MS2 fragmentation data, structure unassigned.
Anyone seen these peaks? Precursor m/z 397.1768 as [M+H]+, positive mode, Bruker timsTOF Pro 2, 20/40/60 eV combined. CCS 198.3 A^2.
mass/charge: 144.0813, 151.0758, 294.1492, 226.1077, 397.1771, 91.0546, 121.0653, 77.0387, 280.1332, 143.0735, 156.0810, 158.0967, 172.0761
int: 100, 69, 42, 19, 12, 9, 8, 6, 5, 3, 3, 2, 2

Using [M+H]+, the arithmetic 397.1768 - 1.0073 gives 396.1695 Da for M.
115 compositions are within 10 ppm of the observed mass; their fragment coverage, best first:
C22H24N2O5 +2.5 ppm, 98%
C19H25FN2O6 -0.4 ppm, 84%
C20H26F2N2O2S +3.1 ppm, 82%
The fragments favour C22H24N2O5 (+2.5 ppm; RDBE 12).
So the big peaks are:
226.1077 C11H16NO4+, loss of C11H9NO
156.0810 C11H10N+, loss of C11H15NO5
151.0758 C9H11O2+, loss of C13H14N2O3
144.0813 C10H10N+, loss of C12H15NO5
143.0735 C10H9N+, loss of C12H16NO5
121.0653 C8H9O+, loss of C14H16N2O4
91.0546 C7H7+, loss of C15H18N2O5; benzyl/tropylium
77.0387 C6H5+, loss of C16H20N2O5; phenyl
Fragment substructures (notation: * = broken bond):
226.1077 *N(CC(=O)O)Cc1cc(OC)cc(OC)c1
151.0758 *Cc1cc(OC)cc(OC)c1
144.0813 *Cc1c[nH]c2cccc(C)c12
143.0735 *Cc1c[nH]c2cccc(C)c12
Note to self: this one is COc1cc(CN(CC(=O)O)C(=O)Cc2c[nH]c3cccc(C)c23)cc(OC)c1, C22H24N2O5.
